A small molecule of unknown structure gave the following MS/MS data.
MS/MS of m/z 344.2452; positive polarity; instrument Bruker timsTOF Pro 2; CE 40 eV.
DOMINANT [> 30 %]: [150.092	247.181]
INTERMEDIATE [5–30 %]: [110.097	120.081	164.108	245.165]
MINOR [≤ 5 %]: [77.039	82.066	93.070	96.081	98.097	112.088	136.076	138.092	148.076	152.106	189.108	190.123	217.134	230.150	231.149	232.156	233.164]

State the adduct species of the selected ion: [M+H]+
Neutral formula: C19H29N5O
SMILES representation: c1(C)nc(C)nn1CC1CCCCN1Cc1ncc(C)c(OC)c1C
